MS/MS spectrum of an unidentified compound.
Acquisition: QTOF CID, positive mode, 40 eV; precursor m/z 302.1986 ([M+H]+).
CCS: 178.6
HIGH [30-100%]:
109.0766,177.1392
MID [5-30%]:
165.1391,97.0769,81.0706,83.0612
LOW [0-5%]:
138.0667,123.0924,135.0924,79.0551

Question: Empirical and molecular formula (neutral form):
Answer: C16H23N5O
Question: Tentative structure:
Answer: COc1cc(NCc2cn(C)nc2C2CCCCC2)ncn1
Question: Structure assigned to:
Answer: N-[(3-cyclohexyl-1-methyl-1H-pyrazol-4-yl)methyl]-6-methoxypyrimidin-4-amine
